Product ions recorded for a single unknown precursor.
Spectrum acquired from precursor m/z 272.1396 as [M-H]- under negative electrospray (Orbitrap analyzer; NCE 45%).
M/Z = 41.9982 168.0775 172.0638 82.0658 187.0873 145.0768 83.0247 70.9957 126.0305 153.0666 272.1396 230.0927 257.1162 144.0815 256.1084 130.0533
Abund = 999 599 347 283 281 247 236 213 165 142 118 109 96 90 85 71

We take [M-H]-, so the intact neutral weighs 272.1396 + 1.0073 = 273.1469 Da.
5 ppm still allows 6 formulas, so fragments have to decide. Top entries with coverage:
C8H16FN9O +2.5 ppm, 64%
C15H19N3O2 -3.1 ppm, 95%
C7H21ClFN7O -4.2 ppm, 33%
A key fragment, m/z 126.0305, matches C4H4N3O2- derived from C15H19N3O2 and has no counterpart in C8H16FN9O.
Preferred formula C15H19N3O2 -- -3.1 ppm, RDBE 8, strongest fragment support.
The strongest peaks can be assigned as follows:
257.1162 C14H15N3O2-, loss of a methyl radical (CH3)
230.0927 C12H12N3O2-, loss of propene (C3H6)
168.0775 C7H10N3O2-, loss of C8H8
153.0666 C7H9N2O2-, loss of C8H9N
126.0305 C4H4N3O2-, loss of C11H14
83.0247 C3H3N2O-, loss of C12H15NO
41.9982 CNO-, loss of C14H18N2O; cyanate
The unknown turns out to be Mavacamten; its formula is C15H19N3O2 and its SMILES is CC(Nc1cc(=O)n(C(C)C)c(=O)[nH]1)c1ccccc1.
